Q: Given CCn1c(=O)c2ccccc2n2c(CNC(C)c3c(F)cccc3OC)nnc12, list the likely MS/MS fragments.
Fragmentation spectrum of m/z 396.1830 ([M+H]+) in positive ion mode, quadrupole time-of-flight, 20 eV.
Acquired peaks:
153.0717:948 182.0987:65 215.0937:106 227.0937:408 244.1199:999 396.1842:42
CCS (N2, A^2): 189.4
